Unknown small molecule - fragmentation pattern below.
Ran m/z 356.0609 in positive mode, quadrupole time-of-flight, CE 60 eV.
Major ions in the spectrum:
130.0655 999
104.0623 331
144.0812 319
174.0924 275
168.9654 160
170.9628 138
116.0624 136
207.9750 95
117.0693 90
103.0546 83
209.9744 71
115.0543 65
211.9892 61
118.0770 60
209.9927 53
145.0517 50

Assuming [M+H]+, subtracting the adduct gives 356.0609 - 1.0073 = 355.0536 Da for the neutral.
The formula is C14H18BrN3O3 (+1.3 ppm, RDBE 7).
Product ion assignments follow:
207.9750 C9H7BrN+, loss of C5H12N2O3
174.0924 C11H12NO+, loss of C3H7BrN2O2
168.9654 C7H6Br+, loss of C7H13N3O3
144.0812 C10H10N+, loss of C4H9BrN2O3
130.0655 C9H8N+, loss of C5H11BrN2O3
117.0693 C9H9+, loss of C5H10BrN3O3
116.0624 C9H8+, loss of C5H11BrN3O3
104.0623 C8H8+, loss of C6H11BrN3O3
103.0546 C8H7+, loss of C6H12BrN3O3
Give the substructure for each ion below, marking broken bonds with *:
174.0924 *CN1CCOC(c2ccc(*)cc2)C1
168.9654 *C(*)c1ccc(Br)cc1
The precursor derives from {3-[2-(4-bromophenyl)morpholin-4-yl]propanoyl}urea (C14H18BrN3O3), SMILES NC(=O)NC(=O)CCN1CCOC(c2ccc(Br)cc2)C1.
